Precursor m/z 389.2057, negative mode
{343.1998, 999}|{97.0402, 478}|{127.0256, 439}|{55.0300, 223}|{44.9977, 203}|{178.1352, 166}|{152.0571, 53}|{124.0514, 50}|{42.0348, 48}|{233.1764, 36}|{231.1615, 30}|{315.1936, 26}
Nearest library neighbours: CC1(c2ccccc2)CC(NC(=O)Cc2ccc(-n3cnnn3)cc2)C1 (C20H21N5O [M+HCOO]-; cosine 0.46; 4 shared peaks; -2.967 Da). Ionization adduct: [M+HCOO]-. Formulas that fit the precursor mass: C16H24N8O (+0.6 ppm), C15H28F4N2O2 (-3.5 ppm), C14H29N6O2P (-4.3 ppm), C16H32F3O2P (-5.0 ppm); 13 CHNOPSFCl formulas within 5 ppm. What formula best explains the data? C16H24N8O. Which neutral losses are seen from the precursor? CH2O2 (formic acid from the adduct) to 343.1998. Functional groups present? amide; tertiary amine; piperidine; imidazole. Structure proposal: Cc1nc(C2CCN(C)CC2)c2n1CCN(C(=O)Cn1cnnn1)C2. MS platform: Orbitrap ID-X, MSn scans merged into one pseudo-MS2. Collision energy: stepped or merged NCE 15/20/40/60.
